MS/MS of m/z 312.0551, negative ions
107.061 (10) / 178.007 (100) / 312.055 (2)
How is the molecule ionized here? [M-H]-
Based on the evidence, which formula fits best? C16H12ClN3O2
What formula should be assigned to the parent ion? C16H11ClN3O2-
Major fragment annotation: 178.007 C9H5ClNO-, 107.061 C6H7N2-
Number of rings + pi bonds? 12
What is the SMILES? Cc1cccnc1NC(=O)c1c[nH]c2c(Cl)cccc2c1=O
Instrument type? Orbitrap ID-X
Collision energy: 45% (normalized)
